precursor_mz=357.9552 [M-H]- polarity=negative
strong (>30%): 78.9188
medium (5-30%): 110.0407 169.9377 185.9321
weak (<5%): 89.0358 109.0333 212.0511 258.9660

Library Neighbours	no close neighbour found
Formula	C13H11BrFNO3S
Fragments	169.9377 C6H3BrO-; 110.0407 C6H5FN-; 78.9188 Br-
Smiles	N(c1ccc(F)cc1)S(=O)(=O)c1ccc(Br)c(OC)c1
Instrument	Bruker timsTOF Pro 2
Collision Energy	60 eV
Ccs	168.6
